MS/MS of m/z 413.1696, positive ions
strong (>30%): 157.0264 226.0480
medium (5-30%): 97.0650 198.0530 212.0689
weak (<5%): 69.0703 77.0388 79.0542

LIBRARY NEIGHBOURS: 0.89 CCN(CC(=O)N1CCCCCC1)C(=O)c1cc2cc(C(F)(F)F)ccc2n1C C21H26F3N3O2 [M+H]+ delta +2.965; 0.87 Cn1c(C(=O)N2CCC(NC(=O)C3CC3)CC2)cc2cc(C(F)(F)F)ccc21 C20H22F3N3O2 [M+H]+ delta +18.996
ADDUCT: [M+H]+
CANDIDATE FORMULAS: C18H26ClFN6S (+2.7 ppm), C20H23F3N2O4 (+3.2 ppm), C18H31ClF2N2S2 (+9.2 ppm); 154 CHNOPSFCl formulas within 10 ppm
FORMULA: C20H23F3N2O4
RDBE: 9
SMILES: CCOC(=O)C1(CNC(=O)c2cc3cc(C(F)(F)F)ccc3n2C)CCCOC1
INSTRUMENT: Bruker timsTOF Pro 2
COLLISION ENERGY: 60 eV
CCS: 199.4
